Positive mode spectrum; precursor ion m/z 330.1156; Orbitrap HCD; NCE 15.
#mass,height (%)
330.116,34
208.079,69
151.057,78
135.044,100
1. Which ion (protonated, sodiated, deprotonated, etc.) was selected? [M+H]+
2. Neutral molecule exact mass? 329.1086
3. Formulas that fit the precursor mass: C18H19NO3S (-0.7 ppm), C8H15ClF3N9 (-2.4 ppm), C12H22Cl2FN3O2 (+3.1 ppm); 28 CHNOPSFCl formulas within 5 ppm
4. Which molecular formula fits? C18H19NO3S
5. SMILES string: O1COc2cc(CNC(=O)C3(c4cccs4)CCCC3)ccc21
